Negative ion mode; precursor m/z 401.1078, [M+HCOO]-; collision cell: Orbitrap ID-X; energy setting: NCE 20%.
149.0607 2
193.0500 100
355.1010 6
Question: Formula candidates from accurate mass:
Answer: C13H20N6O2S2 (+1.9 ppm), C16H20O9 (-3.2 ppm), C10H19ClF2N8S (-3.9 ppm); 54 CHNOPSFCl formulas within 5 ppm
Question: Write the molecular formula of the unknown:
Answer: C16H20O9
Question: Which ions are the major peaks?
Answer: 355.1010 C16H19O9-, 193.0500 C10H9O4-
Question: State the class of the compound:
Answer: Organooxygen compounds / Carbohydrates and carbohydrate conjugates
Question: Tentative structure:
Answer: COc1ccc(C=CC(=O)O)c(OC2OC(CO)C(O)C(O)C2O)c1
Question: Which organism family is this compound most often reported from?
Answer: Asteraceae
